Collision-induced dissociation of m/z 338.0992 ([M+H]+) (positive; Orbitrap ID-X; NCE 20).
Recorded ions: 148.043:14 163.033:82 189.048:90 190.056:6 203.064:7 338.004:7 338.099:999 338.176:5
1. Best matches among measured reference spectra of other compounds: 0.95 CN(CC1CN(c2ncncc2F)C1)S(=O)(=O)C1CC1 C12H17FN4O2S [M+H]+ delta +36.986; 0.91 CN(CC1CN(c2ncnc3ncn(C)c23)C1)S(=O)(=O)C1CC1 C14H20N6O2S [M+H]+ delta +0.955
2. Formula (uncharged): C15H19N3O2S2
3. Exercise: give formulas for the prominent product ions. 189.048 C10H9N2S+, 163.033 C8H7N2S+
4. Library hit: N-{[1-(1,3-benzothiazol-2-yl)azetidin-3-yl]methyl}-N-methylcyclopropanesulfonamide
5. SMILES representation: CN(CC1CN(c2nc3ccccc3s2)C1)S(=O)(=O)C1CC1
